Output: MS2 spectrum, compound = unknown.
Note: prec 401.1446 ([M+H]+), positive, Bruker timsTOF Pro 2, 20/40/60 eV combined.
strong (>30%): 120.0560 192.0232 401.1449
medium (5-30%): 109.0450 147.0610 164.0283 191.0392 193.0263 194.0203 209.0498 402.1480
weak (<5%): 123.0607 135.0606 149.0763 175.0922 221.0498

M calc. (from [M+H]+): 401.1446 - 1.0073 = 400.1373 Da
157 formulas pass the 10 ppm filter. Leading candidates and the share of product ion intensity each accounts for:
C11H23F2N8O2PS +0.7 ppm, 92%
C20H21FN4O2S +1.0 ppm, 92%
C12H17FN10O5 +1.5 ppm, 92%
C17H22F2N4O3S -1.9 ppm, 88%
C18H23F2N2O4P +2.4 ppm, 90%
C20H21FN4O2S and C12H17FN10O5 explain the fragments about equally well. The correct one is C20H21FN4O2S (+1.0 ppm, RDBE 12).
Interpretation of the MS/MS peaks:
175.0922 C12H12F+, loss of C8H10N4O2S
149.0763 C10H10F+, loss of C10H12N4O2S
147.0610 C10H8F+, loss of C10H14N4O2S
135.0606 C9H8F+, loss of C11H14N4O2S
123.0607 C8H8F+, loss of C12H14N4O2S
109.0450 C7H6F+, loss of C13H16N4O2S; fluorobenzyl
So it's Cn1cc(-c2nc(C(=O)NCC3(c4cccc(F)c4)CCOCC3)cs2)cn1, which fits C20H21FN4O2S.
